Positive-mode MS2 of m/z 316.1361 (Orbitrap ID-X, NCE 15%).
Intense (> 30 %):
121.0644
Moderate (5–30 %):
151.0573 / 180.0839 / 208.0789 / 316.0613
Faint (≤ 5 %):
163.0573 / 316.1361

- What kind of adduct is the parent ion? [M+H]+
- Elemental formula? C18H21NO2S
- Assign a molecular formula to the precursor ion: C18H22NO2S+
- Key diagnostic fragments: 121.0644 = methoxybenzyl
- Which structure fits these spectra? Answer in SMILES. COc1ccc(CNC(=O)C(C)Sc2ccc(C)cc2)cc1
- What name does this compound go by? N-(4-methoxybenzyl)-2-[(4-methylphenyl)sulfanyl]propanamide
